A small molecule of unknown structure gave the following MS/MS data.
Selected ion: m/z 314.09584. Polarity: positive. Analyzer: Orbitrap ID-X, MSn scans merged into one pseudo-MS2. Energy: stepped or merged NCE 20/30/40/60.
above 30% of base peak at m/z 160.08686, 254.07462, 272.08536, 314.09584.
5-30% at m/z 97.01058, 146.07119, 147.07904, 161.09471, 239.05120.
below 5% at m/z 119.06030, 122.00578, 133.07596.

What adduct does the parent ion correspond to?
[M+H]+
Top-ranked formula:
C16H15N3O2S
Proposed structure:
O=C(Cn1c(=NC(C)=O)n(C)c2ccccc21)c1cccs1
